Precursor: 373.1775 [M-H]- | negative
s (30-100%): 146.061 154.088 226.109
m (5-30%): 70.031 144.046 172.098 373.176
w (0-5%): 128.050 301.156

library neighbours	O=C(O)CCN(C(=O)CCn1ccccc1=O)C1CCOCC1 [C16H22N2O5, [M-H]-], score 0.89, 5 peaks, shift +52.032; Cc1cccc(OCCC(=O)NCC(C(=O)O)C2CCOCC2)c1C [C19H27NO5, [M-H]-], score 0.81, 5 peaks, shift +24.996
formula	C20H26N2O5
fragments	226.109 C11H16NO4-; 172.098 C8H14NO3-; 154.088 C8H12NO2-; 146.061 C9H8NO-; 144.046 C9H6NO-
groups	carboxylic acid; amide; lactam; benzene ring
smiles	O=C(O)CCN(CC1CCCO1)C(=O)CCN1C(=O)CCc2ccccc21
instrument	Bruker timsTOF Pro 2
collision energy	20/40/60 eV combined
ccs	187.8
